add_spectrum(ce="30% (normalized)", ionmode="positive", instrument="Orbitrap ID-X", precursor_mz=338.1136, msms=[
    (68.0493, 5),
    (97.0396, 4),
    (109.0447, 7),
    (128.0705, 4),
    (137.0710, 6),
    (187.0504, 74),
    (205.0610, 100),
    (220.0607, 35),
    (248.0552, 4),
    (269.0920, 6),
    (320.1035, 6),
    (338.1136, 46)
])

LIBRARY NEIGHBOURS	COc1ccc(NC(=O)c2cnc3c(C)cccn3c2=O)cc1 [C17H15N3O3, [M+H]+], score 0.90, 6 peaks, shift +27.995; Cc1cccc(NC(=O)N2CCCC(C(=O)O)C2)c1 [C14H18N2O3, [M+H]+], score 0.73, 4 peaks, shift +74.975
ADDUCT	[M+H]+
NEUTRAL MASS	337.1063
FORMULA	C18H15N3O4
SMILES	c12ccc(C)cn1c(=O)c(C(=O)Nc1ccc3c(c1)OCCO3)cn2
